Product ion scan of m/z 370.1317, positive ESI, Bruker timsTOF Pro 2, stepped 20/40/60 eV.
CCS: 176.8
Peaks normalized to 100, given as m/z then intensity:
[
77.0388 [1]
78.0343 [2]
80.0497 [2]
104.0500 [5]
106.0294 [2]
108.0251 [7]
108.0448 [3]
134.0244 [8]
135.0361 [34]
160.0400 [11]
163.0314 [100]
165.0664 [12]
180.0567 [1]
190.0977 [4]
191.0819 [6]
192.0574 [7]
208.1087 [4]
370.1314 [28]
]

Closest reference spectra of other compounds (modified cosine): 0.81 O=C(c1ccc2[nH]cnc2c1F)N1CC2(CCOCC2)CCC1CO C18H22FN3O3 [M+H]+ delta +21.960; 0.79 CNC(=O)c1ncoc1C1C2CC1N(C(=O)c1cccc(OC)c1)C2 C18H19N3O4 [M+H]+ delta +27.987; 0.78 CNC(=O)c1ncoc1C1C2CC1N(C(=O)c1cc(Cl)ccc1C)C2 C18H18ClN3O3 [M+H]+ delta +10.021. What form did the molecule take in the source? [M+H]+. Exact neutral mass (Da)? 369.1237. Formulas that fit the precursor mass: C13H19F4N5OS (-0.6 ppm), C18H16FN5O3 (+1.9 ppm), C13H23NO11 (-7.3 ppm), C11H21FN5O6P (+8.3 ppm); 93 CHNOPSFCl formulas within 10 ppm. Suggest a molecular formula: C18H16FN5O3. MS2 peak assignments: 192.0574 C9H7FN3O+; 191.0819 C10H11N2O2+; 163.0314 C8H4FN2O+; 135.0361 C7H4FN2+; 104.0500 C7H6N+. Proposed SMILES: CNC(=O)c1ncoc1C1C2CC1N(C(=O)c1cc(F)cc3[nH]cnc13)C2.
